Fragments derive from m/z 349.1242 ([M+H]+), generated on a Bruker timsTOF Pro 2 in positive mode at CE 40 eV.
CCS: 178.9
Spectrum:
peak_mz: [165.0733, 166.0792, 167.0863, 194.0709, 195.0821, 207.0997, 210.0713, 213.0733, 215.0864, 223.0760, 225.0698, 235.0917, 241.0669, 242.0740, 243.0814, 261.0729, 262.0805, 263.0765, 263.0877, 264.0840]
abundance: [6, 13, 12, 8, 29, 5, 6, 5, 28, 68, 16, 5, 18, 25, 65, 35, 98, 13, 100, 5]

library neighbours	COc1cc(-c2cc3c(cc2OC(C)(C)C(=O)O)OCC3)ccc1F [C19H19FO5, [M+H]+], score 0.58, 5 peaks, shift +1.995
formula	C19H18F2O4
fragments	263.0877 C15H13F2O2+, 262.0805 C15H12F2O2+, 261.0729 C15H11F2O2+, 243.0814 C15H12FO2+, 242.0740 C15H11FO2+, 235.0917 C17H12F+, 215.0864 C14H12FO+, 194.0709 C14H10O+
rdbe	10
smiles	CC(C)(Oc1cc2c(cc1-c1cccc(C(F)F)c1)CCO2)C(=O)O
name	2-({5-[3-(difluoromethyl)phenyl]-2,3-dihydro-1-benzofuran-6-yl}oxy)-2-methylpropanoic acid
